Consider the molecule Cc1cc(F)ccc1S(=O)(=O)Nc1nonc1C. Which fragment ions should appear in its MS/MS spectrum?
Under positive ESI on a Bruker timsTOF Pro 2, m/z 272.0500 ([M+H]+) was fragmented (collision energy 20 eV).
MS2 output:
short: [125.039, 175.009, 194.084, 215.033]
medium: [137.051, 215.027]
tall: [109.045, 173.007]
Collision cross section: 154.0
